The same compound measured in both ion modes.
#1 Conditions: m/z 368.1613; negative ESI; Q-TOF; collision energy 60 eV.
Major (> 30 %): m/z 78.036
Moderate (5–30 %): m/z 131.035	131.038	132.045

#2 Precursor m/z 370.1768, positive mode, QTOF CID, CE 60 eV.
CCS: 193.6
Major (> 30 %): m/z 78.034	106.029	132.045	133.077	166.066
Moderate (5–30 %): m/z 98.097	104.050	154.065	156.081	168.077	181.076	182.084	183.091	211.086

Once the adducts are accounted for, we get 369.1686 from 368.1613 as [M-H]-, 369.1695 from 370.1768 as [M+H]+.
What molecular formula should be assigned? C20H23N3O4. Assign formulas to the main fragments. from the [M+H]+ precursor, 211.086 C13H11N2O+, 133.077 C8H9N2+, 132.045 C8H6NO+, 106.029 C6H4NO+, 78.034 C5H4N+. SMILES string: CC1CN(Cc2ccccc2NC(=O)c2ccc(C(=O)O)nc2)CC(C)O1.
